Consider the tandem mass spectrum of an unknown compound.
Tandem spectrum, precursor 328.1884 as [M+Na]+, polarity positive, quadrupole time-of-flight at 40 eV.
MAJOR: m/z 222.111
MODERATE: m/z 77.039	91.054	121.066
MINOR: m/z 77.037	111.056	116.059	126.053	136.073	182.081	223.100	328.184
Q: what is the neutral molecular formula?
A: C18H27NO3
Q: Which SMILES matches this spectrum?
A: C#CCC1(COC(=O)CC(C)NC(=O)C2CCCC2)CCC1
